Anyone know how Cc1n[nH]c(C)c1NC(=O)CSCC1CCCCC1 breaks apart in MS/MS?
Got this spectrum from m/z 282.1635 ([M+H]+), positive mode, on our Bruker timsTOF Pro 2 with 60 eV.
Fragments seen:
strong (>30%): 138.067 [C6H8N3O+] 95.061 [C5H7N2+]
medium (5-30%): 124.087 [C6H10N3+] 107.061 112.087 [C5H10N3+] 110.071 [C5H8N3+] 121.040 [C6H5N2O+] 111.079 83.061 [C4H7N2+] 78.034 [C5H4N+] 97.076 [C5H9N2+] 80.049 [C5H6N+] 123.043 [C5H5N3O+]
weak (<5%): 70.052 109.076 97.064 93.044 [C5H5N2+] 97.040 69.045 81.045 [C4H5N2+]
